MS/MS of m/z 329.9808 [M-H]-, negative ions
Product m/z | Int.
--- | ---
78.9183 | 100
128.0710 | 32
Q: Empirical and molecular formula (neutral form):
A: C12H14BrNO3S
Q: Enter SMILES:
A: O=C(O)C1CCN(C(=O)Cc2ccc(Br)s2)CC1
Q: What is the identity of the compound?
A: 1-[2-(5-bromothiophen-2-yl)acetyl]piperidine-4-carboxylic acid
Q: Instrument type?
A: Bruker timsTOF Pro 2
Q: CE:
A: 60 eV
Q: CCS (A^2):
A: 174.8
